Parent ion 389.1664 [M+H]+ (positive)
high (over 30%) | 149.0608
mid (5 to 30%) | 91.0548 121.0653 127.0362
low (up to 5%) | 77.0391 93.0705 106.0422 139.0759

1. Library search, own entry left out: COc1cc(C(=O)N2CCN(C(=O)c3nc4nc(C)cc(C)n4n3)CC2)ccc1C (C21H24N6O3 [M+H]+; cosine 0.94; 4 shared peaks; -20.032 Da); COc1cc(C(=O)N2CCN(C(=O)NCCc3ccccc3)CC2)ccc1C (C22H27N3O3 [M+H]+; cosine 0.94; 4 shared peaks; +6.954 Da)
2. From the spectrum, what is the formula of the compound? C21H22F2N2O3
3. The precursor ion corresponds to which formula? C21H23F2N2O3+
4. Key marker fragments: 91.0548 = benzyl/tropylium, 77.0391 = phenyl
5. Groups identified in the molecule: amide, methoxy, benzene ring, piperazine, aryl fluoride
6. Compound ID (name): 2-(3,4-difluorophenyl)-1-[4-(3-methoxy-4-methylbenzoyl)piperazin-1-yl]ethan-1-one
7. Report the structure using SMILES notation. COc1cc(C(=O)N2CCN(C(=O)Cc3ccc(F)c(F)c3)CC2)ccc1C
8. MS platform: Bruker timsTOF Pro 2
9. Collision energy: 40 eV
10. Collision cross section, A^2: 189.6
